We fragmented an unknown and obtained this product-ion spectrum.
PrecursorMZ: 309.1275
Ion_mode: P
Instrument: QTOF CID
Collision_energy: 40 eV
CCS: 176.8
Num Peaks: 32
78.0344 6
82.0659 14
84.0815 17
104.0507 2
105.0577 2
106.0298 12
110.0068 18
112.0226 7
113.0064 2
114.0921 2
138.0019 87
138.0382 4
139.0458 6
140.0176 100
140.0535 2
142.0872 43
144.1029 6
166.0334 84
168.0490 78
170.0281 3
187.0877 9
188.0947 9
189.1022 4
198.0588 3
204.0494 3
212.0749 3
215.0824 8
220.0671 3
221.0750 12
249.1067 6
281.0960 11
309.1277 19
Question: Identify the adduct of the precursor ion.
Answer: [M+H]+
Question: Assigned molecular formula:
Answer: C15H20N2O3S
Question: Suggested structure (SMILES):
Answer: CCSc1ccc(C(=O)N2CCCCC2C(=O)OC)cn1
